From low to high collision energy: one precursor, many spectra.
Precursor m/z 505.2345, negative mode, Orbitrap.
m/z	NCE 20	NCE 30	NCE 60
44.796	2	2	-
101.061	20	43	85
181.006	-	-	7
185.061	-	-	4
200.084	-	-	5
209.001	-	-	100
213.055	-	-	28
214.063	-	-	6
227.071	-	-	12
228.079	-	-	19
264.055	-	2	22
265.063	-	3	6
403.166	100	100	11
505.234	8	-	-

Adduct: [M-H]-. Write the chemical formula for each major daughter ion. 403.166 C23H28ClO4-; 264.055 C14H13ClO3-; 228.079 C14H12O3-; 227.071 C14H11O3-; 213.055 C13H9O3-; 101.061 C5H9O2-. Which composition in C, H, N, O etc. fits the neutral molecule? C28H39ClO6. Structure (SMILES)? CC(=CCc1c(O)c(Cl)c(C)c(C=O)c1O)C(CC1(C)C(C)CCC(=O)C1C)OC(=O)CC(C)C. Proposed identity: Cylindrol A4. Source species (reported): Thelonectria lucida.
